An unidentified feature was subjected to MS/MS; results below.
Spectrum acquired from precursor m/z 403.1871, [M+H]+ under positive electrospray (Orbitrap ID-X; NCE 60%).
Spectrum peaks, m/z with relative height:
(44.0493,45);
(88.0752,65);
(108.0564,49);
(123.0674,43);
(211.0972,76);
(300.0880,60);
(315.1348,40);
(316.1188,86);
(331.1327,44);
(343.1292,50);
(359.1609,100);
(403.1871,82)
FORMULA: C22H22N6O2
SMILES: COc1ccc(Nc2nc(N3CCOCC3)c3cnn(-c4ccccc4)c3n2)cc1
